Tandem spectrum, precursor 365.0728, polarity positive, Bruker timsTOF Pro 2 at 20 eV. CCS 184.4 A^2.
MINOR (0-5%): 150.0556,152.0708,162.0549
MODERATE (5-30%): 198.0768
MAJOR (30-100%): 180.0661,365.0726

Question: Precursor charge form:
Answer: [M+H]+
Question: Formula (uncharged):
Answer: C17H17ClN2O3S
Question: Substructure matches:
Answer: amide; thioether; benzene ring; aryl chloride
Question: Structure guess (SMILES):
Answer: O=C(c1coc(C2CCOCC2)n1)N1CCSc2ccc(Cl)cc21
